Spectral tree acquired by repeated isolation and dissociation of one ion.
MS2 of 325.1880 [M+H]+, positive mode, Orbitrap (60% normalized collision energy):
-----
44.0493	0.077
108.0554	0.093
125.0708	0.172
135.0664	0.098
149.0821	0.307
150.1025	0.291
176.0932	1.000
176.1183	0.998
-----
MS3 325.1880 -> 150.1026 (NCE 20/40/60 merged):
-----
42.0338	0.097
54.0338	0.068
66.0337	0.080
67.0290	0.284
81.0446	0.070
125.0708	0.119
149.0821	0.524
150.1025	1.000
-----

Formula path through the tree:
C16H21N8+ -(C8H9N5)-> C8H12N3+
- Assigned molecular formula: C16H20N8
- Exam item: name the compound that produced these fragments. 6-[4-(4,6-dimethylpyrimidin-2-yl)piperazin-1-yl]-7-methyl-7H-purine
- Structure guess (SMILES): Cc1cc(C)nc(N2CCN(c3ncnc4ncn(C)c34)CC2)n1
